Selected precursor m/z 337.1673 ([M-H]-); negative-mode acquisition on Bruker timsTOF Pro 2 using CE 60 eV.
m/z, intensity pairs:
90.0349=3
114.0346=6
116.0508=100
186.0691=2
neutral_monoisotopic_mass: 338.1743
Identify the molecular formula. C19H22N4O2
Assigned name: 4-cyano-2-methyl-N-{[(2R,3S)-2-(1-methyl-1H-pyrazol-4-yl)oxan-3-yl]methyl}benzamide
Output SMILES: Cc1cc(C#N)ccc1C(=O)NCC1CCCOC1c1cnn(C)c1
